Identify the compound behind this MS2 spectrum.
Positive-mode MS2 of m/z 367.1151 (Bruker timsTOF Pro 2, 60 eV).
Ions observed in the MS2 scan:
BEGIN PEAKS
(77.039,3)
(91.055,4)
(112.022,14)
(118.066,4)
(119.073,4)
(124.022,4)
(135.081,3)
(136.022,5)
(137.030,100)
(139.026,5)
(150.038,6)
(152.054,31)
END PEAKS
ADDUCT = [M+H]+
FORMULA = C17H22N2O3S2
SMILES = COc1cc(C)c(S(=O)(=O)NC2(c3nc(C)cs3)CCC2)cc1C
